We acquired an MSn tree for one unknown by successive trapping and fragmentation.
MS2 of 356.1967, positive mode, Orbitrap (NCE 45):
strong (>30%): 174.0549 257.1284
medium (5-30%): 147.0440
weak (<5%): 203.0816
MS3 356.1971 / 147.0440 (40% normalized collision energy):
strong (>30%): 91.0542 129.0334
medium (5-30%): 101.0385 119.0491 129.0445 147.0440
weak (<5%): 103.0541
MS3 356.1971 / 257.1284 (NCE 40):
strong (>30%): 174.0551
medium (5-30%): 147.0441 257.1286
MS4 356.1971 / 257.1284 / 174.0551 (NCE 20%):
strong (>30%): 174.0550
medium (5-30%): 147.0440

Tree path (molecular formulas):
C20H26N3O3+, minus C5H9NO gives C15H17N2O2+, minus C5H9N gives C10H8NO2+
Adduct	[M+H]+
Formula	C20H25N3O3
Smiles	C1(=O)c2ccccc2C(=O)N1CCN1CCCC(N2CCCCC2=O)C1
Name	2-(2-{2-oxo-[1,3'-bipiperidin]-1'-yl}ethyl)-2,3-dihydro-1H-isoindole-1,3-dione
